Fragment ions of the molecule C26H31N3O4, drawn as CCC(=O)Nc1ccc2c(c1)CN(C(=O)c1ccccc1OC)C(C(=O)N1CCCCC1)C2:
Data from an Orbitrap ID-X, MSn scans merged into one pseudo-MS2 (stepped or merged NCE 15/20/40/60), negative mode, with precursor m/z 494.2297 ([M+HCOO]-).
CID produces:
41.9983 34 CNO-
44.9976 100
93.0345 41 C6H5O-
118.0298 22 C7H4NO-
118.0663 20 C8H8N-
121.0294 29 C7H5O2-
136.0402 49 C7H6NO2-
150.0558 15 C8H8NO2-
174.0922 67 C11H12NO-
201.1031 21 C12H13N2O-
275.0821 15 C17H11N2O2-
448.2243 96 C26H30N3O4-
